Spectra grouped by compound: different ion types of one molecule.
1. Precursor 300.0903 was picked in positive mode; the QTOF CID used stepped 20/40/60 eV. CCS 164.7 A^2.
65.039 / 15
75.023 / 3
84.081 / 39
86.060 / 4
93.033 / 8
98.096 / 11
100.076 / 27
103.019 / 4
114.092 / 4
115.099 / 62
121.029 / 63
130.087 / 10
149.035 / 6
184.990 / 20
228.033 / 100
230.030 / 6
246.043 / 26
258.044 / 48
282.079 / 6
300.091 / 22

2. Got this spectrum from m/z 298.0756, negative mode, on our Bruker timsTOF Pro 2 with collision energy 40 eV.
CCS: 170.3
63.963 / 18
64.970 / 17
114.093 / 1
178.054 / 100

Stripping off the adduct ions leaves 299.0830 from 300.0903 as [M+H]+; 299.0829 from 298.0756 as [M-H]-.
Q: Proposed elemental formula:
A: C13H17NO5S
Q: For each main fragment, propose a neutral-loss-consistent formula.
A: from the [M-H]- precursor, 178.054 C6H12NO3S-; 64.970 HO2S-; 63.963 O2S-
Q: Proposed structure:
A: CCC1CN(S(=O)(=O)c2cccc(C(=O)O)c2)CCO1
Q: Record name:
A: 3-[(2-ethylmorpholin-4-yl)sulfonyl]benzoic acid
